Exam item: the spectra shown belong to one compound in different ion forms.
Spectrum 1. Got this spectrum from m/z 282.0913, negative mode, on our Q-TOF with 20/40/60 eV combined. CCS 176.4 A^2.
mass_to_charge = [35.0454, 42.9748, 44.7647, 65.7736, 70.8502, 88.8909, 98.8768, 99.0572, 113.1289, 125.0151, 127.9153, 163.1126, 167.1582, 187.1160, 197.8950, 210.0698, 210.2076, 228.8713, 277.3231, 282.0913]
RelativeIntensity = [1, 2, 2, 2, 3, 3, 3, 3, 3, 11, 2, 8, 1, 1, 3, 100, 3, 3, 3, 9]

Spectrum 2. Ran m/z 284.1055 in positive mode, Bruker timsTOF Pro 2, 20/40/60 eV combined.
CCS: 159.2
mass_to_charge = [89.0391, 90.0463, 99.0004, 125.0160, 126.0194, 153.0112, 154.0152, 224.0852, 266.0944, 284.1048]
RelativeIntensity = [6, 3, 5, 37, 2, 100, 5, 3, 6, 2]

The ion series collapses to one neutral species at 283.0986 from 282.0913 as [M-H]-, 283.0982 from 284.1055 as [M+H]+.
1. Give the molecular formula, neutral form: C14H18ClNO3
2. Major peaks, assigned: from the [M+H]+ precursor, 266.0944 C14H17ClNO2+; 153.0112 C8H6ClO+; 125.0160 C7H6Cl+; 89.0391 C7H5+
3. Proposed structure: Cc1cccc(C(=O)N(CCC(=O)O)C(C)C)c1Cl
